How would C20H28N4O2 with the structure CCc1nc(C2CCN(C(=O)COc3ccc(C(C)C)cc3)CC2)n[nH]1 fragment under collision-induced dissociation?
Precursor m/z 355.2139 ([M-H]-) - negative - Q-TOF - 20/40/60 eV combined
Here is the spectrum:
[355.2152,100] <C20H27N4O2->
[179.1301,68] <C9H15N4->
[135.0811,24] <C9H11O->
[177.1144,13] <C9H13N4->
[122.0717,7] <C6H8N3->
[164.1066,5] <C10H14NO->
[150.1027,3] <C8H12N3->
Collision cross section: 200.5
